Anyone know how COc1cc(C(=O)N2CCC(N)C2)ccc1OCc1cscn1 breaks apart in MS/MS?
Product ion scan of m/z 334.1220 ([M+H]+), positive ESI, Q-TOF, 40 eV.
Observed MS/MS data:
TALL [above 30% of base peak]: 98.006 [C4H4NS+] 151.040 [C8H7O3+]
MEDIUM [5-30%]: 248.038 [C12H10NO3S+] 233.015 205.020 [C10H7NO2S+]
SHORT [below 5%]: 70.996 177.025 [C9H7NOS+] 188.017 [C10H6NOS+] 220.044 [C11H10NO2S+] 149.029 192.048 [C10H10NOS+] 189.025 [C10H7NOS+]
